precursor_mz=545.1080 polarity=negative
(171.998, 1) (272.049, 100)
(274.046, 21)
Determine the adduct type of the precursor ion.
[2M-H]-
Neutral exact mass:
273.0568
Predicted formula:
C12H13ClFNO3
Assigned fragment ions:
272.049 C12H12ClFNO3-
Which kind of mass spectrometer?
Bruker timsTOF Pro 2
CE:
20 eV
CCS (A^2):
235.6
